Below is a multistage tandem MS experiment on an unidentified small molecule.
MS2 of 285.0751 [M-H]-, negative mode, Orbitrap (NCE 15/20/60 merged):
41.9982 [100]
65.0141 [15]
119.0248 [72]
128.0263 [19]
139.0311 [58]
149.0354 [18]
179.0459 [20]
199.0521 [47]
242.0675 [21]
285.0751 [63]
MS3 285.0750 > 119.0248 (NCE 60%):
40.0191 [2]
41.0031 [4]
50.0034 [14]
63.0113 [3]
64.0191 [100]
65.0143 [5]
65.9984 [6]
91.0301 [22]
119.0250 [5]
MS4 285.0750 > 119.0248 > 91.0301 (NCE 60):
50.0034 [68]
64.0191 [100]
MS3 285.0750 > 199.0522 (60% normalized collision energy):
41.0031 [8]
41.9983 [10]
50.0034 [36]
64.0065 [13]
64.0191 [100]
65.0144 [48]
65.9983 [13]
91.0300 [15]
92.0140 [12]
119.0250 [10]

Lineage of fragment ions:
C9H10FN6O4- -(CH2N4O)-> C8H8FN2O3-
Top-ranked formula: C9H11FN6O4. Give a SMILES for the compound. c1(N)nc(=O)n(C2OC(CO)C(N=[N+]=[N-])C2O)cc1F.
